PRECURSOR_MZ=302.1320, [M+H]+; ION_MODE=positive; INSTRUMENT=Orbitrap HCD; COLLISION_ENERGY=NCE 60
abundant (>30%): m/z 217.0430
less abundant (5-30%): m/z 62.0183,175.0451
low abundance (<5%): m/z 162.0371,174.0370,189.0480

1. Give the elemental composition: C16H19N3OS
2. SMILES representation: O=C(NCc1ccnc(-c2ccsc2)c1)NC1CCCC1
